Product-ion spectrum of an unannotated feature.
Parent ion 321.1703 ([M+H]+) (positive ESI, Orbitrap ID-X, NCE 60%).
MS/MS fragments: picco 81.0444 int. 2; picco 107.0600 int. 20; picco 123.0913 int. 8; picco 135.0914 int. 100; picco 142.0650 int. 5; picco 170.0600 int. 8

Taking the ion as [M+H]+, the neutral mass is 321.1703 - 1.0073 = 320.1630 Da.
15 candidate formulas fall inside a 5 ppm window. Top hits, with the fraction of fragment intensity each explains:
C9H18F2N10O -0.9 ppm, 100%
C14H20F4N4 +1.9 ppm, 91%
C19H20N4O -2.1 ppm, 100%
C12H17FN10 +2.7 ppm, 94%
C11H22ClFN8 -3.0 ppm, 97%
Result: C19H20N4O (-2.1 ppm, RDBE 12). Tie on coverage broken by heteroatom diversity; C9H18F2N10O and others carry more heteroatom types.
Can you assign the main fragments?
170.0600 C11H8NO+, loss of C8H13N3
142.0650 C10H8N+, loss of C9H13N3O
135.0914 C8H11N2+, loss of C11H10N2O
123.0913 C7H11N2+, loss of C12H10N2O
107.0600 C6H7N2+, loss of C13H14N2O
Pieces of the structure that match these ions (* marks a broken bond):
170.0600 *C(=O)c1ccc(-n2cccc2)cc1
142.0650 *c1ccc(-n2cccc2)cc1
135.0914 *Cc1cnn2c1CCCC2
123.0913 *c1cnn2c1CCCC2
Match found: C19H20N4O / O=C(NCc1cnn2c1CCCC2)c1ccc(-n2cccc2)cc1
